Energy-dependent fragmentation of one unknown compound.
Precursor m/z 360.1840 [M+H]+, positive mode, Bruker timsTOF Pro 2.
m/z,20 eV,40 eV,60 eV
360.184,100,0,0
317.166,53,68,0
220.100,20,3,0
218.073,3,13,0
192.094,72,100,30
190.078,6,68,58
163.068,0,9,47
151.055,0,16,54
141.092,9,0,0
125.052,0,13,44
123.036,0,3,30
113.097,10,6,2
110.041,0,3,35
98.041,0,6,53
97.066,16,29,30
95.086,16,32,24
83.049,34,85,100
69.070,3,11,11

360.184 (C18H23FN5O2+) is most intense at low collision energy but is overtaken by 83.049 (C5H7O+) at high collision energy.
Formula	C18H22FN5O2
Smiles	CC(C(=O)Nc1cc(-n2nnnc2C2CC2)ccc1F)C1CCOCC1
